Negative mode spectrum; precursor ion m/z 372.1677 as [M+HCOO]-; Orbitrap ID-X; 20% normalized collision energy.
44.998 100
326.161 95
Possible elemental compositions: C17H21N5O2 (-0.1 ppm), C9H25N7O4S (+1.9 ppm), C14H30FNO2S2 (-2.1 ppm), C12H21F4N5O (+3.9 ppm); 14 CHNOPSFCl formulas within 5 ppm. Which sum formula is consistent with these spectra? C17H21N5O2. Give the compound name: N-({5H,6H,7H,8H-[1,2,4]triazolo[4,3-a]pyridin-3-yl}methyl)-2,3,4,5-tetrahydro-1,4-benzoxazepine-5-carboxamide. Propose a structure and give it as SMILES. O=C(NCc1nnc2n1CCCC2)C1NCCOc2ccccc21.
